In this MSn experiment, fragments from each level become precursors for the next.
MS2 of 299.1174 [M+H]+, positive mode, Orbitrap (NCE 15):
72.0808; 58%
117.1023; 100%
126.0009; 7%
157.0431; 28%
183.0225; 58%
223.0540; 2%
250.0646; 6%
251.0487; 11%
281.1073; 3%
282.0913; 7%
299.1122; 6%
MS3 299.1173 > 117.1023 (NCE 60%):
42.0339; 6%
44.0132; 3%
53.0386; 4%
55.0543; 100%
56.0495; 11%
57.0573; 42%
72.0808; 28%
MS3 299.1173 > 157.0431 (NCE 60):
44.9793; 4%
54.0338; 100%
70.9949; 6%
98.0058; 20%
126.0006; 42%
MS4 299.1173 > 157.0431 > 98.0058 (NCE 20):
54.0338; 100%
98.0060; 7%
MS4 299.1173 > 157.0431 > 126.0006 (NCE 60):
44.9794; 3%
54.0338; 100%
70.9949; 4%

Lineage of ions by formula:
C12H19N4O3S+ -(C7H6N2O2S)-> C5H13N2O+
C12H19N4O3S+ -(C6H10N2O2)-> C6H9N2OS+ -(C2H5NO)-> C4H4NS+
C12H19N4O3S+ -(C6H10N2O2)-> C6H9N2OS+ -(CH5N)-> C5H4NOS+
formula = C12H18N4O3S
smiles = CNC(=O)c1ccsc1NC(=O)NC(C(N)=O)C(C)C
